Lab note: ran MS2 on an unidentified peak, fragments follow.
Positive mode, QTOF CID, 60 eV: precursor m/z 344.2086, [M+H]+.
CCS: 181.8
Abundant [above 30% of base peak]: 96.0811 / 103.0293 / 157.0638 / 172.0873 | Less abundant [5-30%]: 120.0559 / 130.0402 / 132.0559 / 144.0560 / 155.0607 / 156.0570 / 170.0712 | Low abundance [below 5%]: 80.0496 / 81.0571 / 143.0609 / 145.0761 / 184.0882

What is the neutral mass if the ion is [M+H]+? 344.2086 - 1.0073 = 343.2013 Da.
There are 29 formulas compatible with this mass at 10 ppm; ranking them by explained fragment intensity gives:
C18H25N5O2 +1.5 ppm, 100%
C13H23F2N9 -9.1 ppm, 51%
C9H27FN9O2P +1.1 ppm, 48%
C16H24F3N5 +8.6 ppm, 38%
C15H26F5N3 -9.8 ppm, 24%
On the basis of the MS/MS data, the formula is C18H25N5O2 (+1.5 ppm; 9 rings and double bonds).
Key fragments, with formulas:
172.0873 C10H10N3+, loss of C8H16N2O2
156.0570 C9H6N3+, loss of C9H20N2O2
144.0560 C8H6N3+, loss of C10H20N2O2
132.0559 C7H6N3+, loss of C11H20N2O2
130.0402 C7H4N3+, loss of C11H22N2O2
103.0293 C6H3N2+, loss of C12H23N3O2
96.0811 C6H10N+, loss of C12H16N4O2
Possible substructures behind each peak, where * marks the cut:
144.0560 *C(*)CNc1ccc(C#N)cn1
132.0559 *CNc1ccc(C#N)cn1
130.0402 *CNc1ccc(C#N)cn1
103.0293 *c1ccc(C#N)cn1
Matched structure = 6-[({1-[3-(morpholin-4-yl)-3-oxopropyl]pyrrolidin-3-yl}methyl)amino]pyridine-3-carbonitrile, C18H25N5O2, N#Cc1ccc(NCC2CCN(CCC(=O)N3CCOCC3)C2)nc1
